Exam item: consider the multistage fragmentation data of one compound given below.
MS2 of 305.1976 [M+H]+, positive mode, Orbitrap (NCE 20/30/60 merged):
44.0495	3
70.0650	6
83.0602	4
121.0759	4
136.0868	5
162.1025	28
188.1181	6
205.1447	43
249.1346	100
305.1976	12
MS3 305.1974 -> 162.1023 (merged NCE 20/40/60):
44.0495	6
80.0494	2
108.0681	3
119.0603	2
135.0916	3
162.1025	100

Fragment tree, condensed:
C16H25N4O2+ -(C7H13NO2)-> C9H12N3+
FORMULA	C16H24N4O2
SMILES	c1(C2CC2)ccc(N2CCN(C(=O)OC(C)(C)C)CC2)nn1
NAME	Tert-butyl 4-(6-cyclopropylpyridazin-3-yl)piperazine-1-carboxylate
